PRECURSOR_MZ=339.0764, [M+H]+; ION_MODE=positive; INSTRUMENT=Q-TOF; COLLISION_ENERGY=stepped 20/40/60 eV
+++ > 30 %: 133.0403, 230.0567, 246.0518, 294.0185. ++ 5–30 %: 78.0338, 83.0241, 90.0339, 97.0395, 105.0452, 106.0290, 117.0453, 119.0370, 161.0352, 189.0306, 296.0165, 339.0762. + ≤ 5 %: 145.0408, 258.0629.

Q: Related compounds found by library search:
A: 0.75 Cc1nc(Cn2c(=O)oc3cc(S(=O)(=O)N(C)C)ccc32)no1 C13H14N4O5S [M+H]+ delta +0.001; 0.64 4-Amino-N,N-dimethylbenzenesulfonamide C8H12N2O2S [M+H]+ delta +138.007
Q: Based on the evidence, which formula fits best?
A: C13H14N4O5S
Q: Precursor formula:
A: C13H15N4O5S+
Q: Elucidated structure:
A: c1(Cn2c(=O)oc3cc(S(=O)(=O)N(C)C)ccc32)nc(C)no1
